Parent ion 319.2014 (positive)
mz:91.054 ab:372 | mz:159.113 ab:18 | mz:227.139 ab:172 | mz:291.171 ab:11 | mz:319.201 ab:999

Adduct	[M+H]+
Neutral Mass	318.1943
Candidate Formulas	C18H26N2O3 (-0.7 ppm), C13H27ClN6O (+2.0 ppm), C13H26F4N2O2 (+3.4 ppm); 10 CHNOPSFCl formulas within 5 ppm
Formula	C18H26N2O3
Fragments	227.139 C11H19N2O3+; 91.054 C7H7+
Neutral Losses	C7H8 (toluene) to 227.139
Diagnostic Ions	91.054 = benzyl/tropylium
Rdbe	7
Groups	amide, tertiary amine, benzene ring
Smiles	O=C(COCc1ccccc1)N1CCCN(C2CCOC2)CC1
Name	2-(benzyloxy)-1-[4-(oxolan-3-yl)-1,4-diazepan-1-yl]ethan-1-one
Instrument	Orbitrap ID-X
Collision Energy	15% (normalized)
